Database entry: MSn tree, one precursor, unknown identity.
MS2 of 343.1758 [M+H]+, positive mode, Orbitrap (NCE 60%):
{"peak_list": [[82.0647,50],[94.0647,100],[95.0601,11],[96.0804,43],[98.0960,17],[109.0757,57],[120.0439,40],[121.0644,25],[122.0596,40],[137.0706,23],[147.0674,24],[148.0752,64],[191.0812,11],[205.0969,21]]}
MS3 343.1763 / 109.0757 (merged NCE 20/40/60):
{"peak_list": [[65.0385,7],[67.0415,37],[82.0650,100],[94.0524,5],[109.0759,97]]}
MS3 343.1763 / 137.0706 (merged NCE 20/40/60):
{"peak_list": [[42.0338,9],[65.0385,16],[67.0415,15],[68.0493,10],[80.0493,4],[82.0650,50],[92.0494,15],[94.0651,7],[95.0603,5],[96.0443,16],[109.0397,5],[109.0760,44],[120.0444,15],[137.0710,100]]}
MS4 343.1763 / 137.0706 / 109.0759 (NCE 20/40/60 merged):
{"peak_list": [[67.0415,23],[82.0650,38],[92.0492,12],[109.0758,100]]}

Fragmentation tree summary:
C18H23N4O3+, minus C12H14N2O3 gives C6H9N2+
C18H23N4O3+, minus C11H14N2O2 gives C7H9N2O+, minus CO gives C6H9N2+
{"formula": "C18H22N4O3", "smiles": "CCC(=NNC(=O)Cc1cccn1C)c1ccc(OCC(N)=O)cc1"}
